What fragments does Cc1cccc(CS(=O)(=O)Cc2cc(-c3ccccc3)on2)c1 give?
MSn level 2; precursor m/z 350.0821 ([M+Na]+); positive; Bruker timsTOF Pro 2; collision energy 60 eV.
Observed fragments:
- STRONG (>30%): 79.0541 [C6H7+] / 105.0701 [C8H9+]
- MEDIUM (5-30%): 77.0390 [C6H5+] / 103.0550 [C8H7+]
- WEAK (<5%): 91.0547 [C7H7+]
